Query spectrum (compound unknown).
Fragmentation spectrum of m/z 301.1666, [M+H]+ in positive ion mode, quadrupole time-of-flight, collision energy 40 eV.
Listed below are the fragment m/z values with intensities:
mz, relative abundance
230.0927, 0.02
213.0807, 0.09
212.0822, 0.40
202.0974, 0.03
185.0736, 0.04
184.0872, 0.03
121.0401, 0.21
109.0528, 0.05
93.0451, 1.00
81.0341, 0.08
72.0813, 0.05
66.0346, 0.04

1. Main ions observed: 212.0822 C12H10N3O+, 121.0401 C6H5N2O+, 93.0451 C5H5N2+, 81.0341 C5H5O+, 72.0813 C4H10N+
2. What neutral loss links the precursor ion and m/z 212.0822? C4H11NO
3. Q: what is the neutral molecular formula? C16H20N4O2
4. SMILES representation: Cc1cnc(C(=O)NCC(c2ccco2)N2CCCC2)cn1
